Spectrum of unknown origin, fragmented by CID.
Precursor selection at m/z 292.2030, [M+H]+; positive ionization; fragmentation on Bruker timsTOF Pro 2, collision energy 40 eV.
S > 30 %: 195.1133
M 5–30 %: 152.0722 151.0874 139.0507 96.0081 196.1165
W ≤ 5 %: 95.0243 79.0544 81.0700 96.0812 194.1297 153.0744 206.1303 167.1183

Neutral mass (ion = [M+H]+): 292.2030 - 1.0073 = 291.1957 Da.
Candidates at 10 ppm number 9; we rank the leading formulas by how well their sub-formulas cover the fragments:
C16H25N3O2 +3.6 ppm, 95%
C11H26ClN7 +6.5 ppm, 89%
C14H30NO3P -2.1 ppm, 78%
C9H25N9S +1.2 ppm, 75%
C9H22FN9O +8.9 ppm, 65%
The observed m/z 96.0081 matches C4H2NO2+, which is contained in C16H25N3O2 and absent from C11H26ClN7.
The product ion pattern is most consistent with C16H25N3O2 (mass error +3.6 ppm, RDBE 6).
Consistent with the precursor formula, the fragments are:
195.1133 C10H15N2O2+, loss of C6H11N
152.0722 C8H10NO2+, loss of C8H16N2
151.0874 C8H11N2O+, loss of C8H15NO
139.0507 C6H7N2O2+, loss of C10H19N
96.0081 C4H2NO2+, loss of C12H24N2
Record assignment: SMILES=CC(C)(C)c1nc(C(=O)N2CCNCCC23CCC3)co1; formula=C16H25N3O2
